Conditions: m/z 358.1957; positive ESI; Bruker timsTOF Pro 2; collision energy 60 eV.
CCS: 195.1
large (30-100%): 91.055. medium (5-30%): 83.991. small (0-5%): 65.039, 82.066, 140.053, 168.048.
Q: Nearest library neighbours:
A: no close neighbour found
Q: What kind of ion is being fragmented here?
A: [M+H]+
Q: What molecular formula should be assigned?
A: C20H27N3OS
Q: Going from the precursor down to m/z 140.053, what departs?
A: C13H18N2O
Q: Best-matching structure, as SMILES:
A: CC(C)(C)c1ncc(C(=O)NC2CCN(Cc3ccccc3)CC2)s1
Q: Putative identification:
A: N-(1-benzylpiperidin-4-yl)-2-tert-butyl-1,3-thiazole-5-carboxamide
